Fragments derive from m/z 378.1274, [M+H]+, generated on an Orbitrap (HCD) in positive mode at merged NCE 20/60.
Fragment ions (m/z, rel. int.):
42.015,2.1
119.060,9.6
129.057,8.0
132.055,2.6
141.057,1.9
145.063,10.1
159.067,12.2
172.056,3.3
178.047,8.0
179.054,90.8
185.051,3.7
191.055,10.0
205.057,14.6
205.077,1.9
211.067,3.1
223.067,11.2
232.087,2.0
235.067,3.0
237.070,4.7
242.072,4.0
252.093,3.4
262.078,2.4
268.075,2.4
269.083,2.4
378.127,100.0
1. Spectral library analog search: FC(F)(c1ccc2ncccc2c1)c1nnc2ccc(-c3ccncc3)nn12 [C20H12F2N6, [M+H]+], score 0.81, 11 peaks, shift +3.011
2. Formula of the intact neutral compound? C19H13F2N7
3. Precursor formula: C19H14F2N7+
4. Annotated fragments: 179.054 C10H7F2N+, 178.047 C10H6F2N+
5. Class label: Organoheterocyclic compounds / Quinolines and derivatives
6. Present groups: benzene ring; pyridine; pyrazole
7. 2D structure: Cn1cc(-c2ccc3nnc(C(F)(F)c4ccc5ncccc5c4)n3n2)cn1
